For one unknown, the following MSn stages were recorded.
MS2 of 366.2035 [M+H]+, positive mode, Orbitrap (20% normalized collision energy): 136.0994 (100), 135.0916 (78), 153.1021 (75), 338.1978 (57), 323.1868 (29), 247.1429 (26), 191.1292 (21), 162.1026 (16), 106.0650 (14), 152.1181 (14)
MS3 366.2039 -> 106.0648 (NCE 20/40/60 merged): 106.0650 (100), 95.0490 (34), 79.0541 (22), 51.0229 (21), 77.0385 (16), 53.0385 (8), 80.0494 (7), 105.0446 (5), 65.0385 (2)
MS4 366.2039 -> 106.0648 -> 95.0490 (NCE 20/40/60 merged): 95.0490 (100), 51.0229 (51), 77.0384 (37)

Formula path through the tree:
C19H24N7O+ -(C12H16N6O)-> C7H8N+
formula: C19H23N7O
smiles: Cc1nnnn1C(Cc1ccccc1)C(=O)NCc1cccc(N(C)C)n1
